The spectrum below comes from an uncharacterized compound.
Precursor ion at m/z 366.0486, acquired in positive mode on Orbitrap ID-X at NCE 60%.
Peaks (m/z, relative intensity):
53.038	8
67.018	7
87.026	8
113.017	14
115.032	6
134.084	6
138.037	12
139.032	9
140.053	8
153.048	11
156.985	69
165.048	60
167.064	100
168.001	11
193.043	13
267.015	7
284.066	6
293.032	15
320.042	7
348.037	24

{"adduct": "[M+H]+", "neutral_mass": "365.0401", "precursor_ion": "C16H14ClFN3O2S+", "formula": "C16H13ClFN3O2S", "groups": "amide; benzene ring; thiazole; pyrimidine; aryl fluoride; aryl chloride", "smiles": "Cc1nc2sc(C)c(C)n2c(=O)c1NC(=O)c1c(F)cccc1Cl"}
